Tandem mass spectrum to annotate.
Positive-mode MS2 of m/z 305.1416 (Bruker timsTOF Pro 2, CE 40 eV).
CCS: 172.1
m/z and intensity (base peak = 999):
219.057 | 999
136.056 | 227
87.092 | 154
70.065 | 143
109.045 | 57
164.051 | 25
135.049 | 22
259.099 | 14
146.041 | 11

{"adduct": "[M+H]+", "formula": "C15H17FN4O2", "name": "3-(3-aminopyrrolidine-1-carbonyl)-1-(4-fluoro-2-methylphenyl)-1H-pyrazol-4-ol", "smiles": "Cc1cc(F)ccc1-n1cc(O)c(C(=O)N2CCC(N)C2)n1"}
